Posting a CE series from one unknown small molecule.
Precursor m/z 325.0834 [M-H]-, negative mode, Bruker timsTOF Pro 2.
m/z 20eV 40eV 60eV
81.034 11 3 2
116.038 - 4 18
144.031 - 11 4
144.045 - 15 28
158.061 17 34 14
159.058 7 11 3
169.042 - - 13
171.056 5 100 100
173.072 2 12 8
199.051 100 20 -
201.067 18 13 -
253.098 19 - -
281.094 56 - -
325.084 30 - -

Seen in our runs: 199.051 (C11H7N2O2-) tops the low-energy scan, 171.056 (C10H7N2O-) tops the high-energy scan.
1. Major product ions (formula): 281.094 C16H13N2O3-, 253.098 C15H13N2O2-, 201.067 C11H9N2O2-, 199.051 C11H7N2O2-, 173.072 C10H9N2O-, 171.056 C10H7N2O-, 169.042 C10H5N2O-, 159.058 C9H7N2O-
2. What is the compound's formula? C17H14N2O5
3. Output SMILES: c1(CN2C(=O)c3ccccc3N3C(=O)CCC23C(=O)O)ccco1
